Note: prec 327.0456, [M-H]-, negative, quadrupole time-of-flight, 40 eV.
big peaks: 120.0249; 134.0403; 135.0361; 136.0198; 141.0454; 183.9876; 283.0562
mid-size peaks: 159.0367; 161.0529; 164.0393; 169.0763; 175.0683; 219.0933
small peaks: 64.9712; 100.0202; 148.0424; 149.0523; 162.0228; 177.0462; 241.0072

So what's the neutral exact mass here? 328.0529. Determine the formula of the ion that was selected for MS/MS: C13H12FN2O5S-. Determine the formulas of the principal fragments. 283.0562 C12H12FN2O3S-; 241.0072 C12H5N2O2S-; 183.9876 C7H3FNO2S-; 164.0393 C5H10NO3S-; 120.0249 C7H3FN-; 64.9712 HO2S-. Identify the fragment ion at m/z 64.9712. HO2S-. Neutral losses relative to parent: CO2 (carbon dioxide) to 283.0562. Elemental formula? C13H13FN2O5S. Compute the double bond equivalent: 8. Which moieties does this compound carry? carboxylic acid, nitrile, sulfonamide, benzene ring, morpholine, aryl fluoride. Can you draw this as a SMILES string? N#Cc1ccc(S(=O)(=O)N2CCOCC2CC(=O)O)cc1F.
